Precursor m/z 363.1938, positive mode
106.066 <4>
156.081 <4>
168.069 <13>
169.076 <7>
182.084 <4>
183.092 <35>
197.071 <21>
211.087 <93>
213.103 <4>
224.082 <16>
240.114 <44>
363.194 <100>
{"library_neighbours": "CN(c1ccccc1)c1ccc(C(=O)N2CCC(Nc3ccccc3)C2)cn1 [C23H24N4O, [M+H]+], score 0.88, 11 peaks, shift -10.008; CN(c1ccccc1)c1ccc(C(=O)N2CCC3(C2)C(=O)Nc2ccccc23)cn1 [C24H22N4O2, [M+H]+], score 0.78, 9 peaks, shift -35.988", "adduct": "[M+H]+", "candidate_formulas": "C9H25ClF2N10O (-1.1 ppm), C20H22N6O (+2.8 ppm), C25H24F2 (+5.3 ppm), C10H28FN6O5P (+6.2 ppm), C17H26N6OS (-6.5 ppm); 53 CHNOPSFCl formulas within 10 ppm", "formula": "C20H22N6O", "fragments": "240.114 C14H14N3O+; 224.082 C13H10N3O+; 211.087 C13H11N2O+; 197.071 C12H9N2O+; 183.092 C12H11N2+; 169.076 C11H9N2+; 168.069 C11H8N2+; 106.066 C7H8N+", "smiles": "Cc1nc(C)n(C2CN(C(=O)c3ccc(N(C)c4ccccc4)nc3)C2)n1", "name": "5-[3-(3,5-dimethyl-1H-1,2,4-triazol-1-yl)azetidine-1-carbonyl]-N-methyl-N-phenylpyridin-2-amine", "instrument": "Bruker timsTOF Pro 2", "collision_energy": "20/40/60 eV combined", "ccs": "199.4"}
